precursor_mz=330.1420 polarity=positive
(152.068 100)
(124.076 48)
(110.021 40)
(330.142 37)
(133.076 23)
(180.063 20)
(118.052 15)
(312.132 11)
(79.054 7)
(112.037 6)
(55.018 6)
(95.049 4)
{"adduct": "[M+H]+", "neutral_mass": "329.1351", "formula": "C15H18F3N3O2", "smiles": "CCc1ccnc(C(=O)NC2CCCN(CC(F)(F)F)C2=O)c1", "instrument": "Orbitrap ID-X, MSn scans merged into one pseudo-MS2", "collision_energy": "merged NCE 20/30/40/60"}
